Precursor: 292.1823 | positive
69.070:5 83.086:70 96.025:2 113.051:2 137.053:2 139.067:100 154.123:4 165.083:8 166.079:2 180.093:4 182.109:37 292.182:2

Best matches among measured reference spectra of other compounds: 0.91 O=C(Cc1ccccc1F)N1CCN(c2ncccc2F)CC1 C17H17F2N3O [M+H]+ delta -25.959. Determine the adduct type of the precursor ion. [M+H]+. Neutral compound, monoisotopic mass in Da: 291.1747. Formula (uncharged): C16H22FN3O. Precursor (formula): C16H23FN3O+. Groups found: amide; pyridine; piperazine; aryl fluoride. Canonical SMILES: C(C)(CC(=C)C)C(=O)N1CCN(c2ccc(F)cn2)CC1. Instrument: Bruker timsTOF Pro 2. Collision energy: 40 eV. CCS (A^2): 169.5.
